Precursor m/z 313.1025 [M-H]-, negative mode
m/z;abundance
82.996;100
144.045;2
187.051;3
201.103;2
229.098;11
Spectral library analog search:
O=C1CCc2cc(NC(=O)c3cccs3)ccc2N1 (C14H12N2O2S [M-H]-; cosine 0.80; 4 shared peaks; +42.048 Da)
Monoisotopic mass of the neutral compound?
314.1089
Based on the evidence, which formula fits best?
C17H18N2O2S
Which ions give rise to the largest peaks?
229.098 C13H13N2O2-; 82.996 C4H3S-
What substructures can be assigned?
amide, lactam, benzene ring, thiophene
Structure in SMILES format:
CCCN1C(=O)CCc2cc(NC(=O)c3cccs3)ccc21
Which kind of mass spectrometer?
Orbitrap ID-X
Which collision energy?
NCE 45%
